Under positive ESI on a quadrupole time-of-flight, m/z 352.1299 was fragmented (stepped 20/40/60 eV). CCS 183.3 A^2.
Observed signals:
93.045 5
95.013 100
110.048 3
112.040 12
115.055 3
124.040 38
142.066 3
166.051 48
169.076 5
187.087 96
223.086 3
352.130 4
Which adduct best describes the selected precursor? [M+H]+. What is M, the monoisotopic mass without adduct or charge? 351.1219. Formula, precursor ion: C19H18N3O4+. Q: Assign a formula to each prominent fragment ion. 187.087 C11H11N2O+, 166.051 C8H8NO3+, 124.040 C6H6NO2+, 112.040 C5H6NO2+, 95.013 C5H3O2+. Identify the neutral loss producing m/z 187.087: C8H7NO3. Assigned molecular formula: C19H17N3O4. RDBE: 13. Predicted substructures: amide, benzene ring, pyridine, furan. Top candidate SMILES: O=C(CCNC(=O)c1ccco1)Nc1cccnc1Oc1ccccc1.
